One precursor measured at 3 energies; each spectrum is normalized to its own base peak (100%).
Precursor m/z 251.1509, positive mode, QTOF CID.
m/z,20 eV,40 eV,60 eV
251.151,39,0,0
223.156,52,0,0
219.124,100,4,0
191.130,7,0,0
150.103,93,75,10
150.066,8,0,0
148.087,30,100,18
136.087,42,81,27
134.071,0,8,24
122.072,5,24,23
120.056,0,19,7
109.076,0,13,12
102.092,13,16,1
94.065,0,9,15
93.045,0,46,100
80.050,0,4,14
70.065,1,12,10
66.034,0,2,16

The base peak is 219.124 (C11H15N4O+) when the collision energy is low and 93.045 (C5H5N2+) when it is high.
In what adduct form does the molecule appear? [M+H]+
Identify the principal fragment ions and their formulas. 223.156 C11H19N4O+; 219.124 C11H15N4O+; 150.103 C8H12N3+; 148.087 C8H10N3+; 136.087 C7H10N3+; 134.071 C7H8N3+; 122.072 C6H8N3+; 120.056 C6H6N3+
Give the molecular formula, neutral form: C12H18N4O2
Structure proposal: COCCN1CCN(c2nccc(C)n2)CC1=O
